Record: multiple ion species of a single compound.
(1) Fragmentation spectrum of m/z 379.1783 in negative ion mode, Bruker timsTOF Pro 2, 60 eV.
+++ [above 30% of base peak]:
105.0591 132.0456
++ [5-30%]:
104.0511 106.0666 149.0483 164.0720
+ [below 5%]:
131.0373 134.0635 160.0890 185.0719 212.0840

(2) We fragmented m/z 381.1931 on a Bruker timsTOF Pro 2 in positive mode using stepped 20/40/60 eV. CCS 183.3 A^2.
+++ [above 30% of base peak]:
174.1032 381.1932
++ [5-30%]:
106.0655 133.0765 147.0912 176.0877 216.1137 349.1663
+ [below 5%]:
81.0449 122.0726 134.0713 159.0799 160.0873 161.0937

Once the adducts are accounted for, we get 380.1856 from 379.1783 as [M-H]-, 380.1858 from 381.1931 as [M+H]+.
Which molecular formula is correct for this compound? C21H24N4O3. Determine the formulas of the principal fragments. from the [M+H]+ precursor, 349.1663 C20H21N4O2+, 216.1137 C12H14N3O+, 174.1032 C10H12N3+, 160.0873 C9H10N3+, 106.0655 C7H8N+. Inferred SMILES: C(Cc1c(C)nc2cc(C)nn2c1C)C(=O)Nc1cccc(C(=O)OC)c1C. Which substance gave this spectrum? methyl 2-methyl-3-(3-{2,5,7-trimethylpyrazolo[1,5-a]pyrimidin-6-yl}propanamido)benzoate.
